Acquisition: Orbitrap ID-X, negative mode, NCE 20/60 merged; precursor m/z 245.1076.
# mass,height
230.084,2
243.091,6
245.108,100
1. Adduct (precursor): [M-H]-
2. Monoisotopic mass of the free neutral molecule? 246.1157
3. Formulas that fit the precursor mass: C9H18N4O2S (-0.7 ppm), C7H12F2N8 (-1.7 ppm), C17H14N2 (-3.3 ppm), C6H16F2N4O4 (+3.7 ppm); 5 CHNOPSFCl formulas within 5 ppm
4. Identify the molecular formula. C17H14N2
5. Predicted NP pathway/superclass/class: Alkaloids > Tryptophan alkaloids
6. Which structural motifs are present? benzene ring; pyridine; indole
7. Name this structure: ellipticine
8. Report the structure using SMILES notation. Cc1c2ccncc2c(C)c2c1[nH]c1ccccc12
